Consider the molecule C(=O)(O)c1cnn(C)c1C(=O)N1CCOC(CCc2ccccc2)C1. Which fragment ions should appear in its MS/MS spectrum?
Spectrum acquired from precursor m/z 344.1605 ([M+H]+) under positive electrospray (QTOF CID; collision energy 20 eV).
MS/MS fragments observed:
strong, over 30%: 176.0832	192.0771	194.0919	326.1507
medium, 5 to 30%: 131.0872	280.1469	296.1386	344.1616
CCS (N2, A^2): 174.8
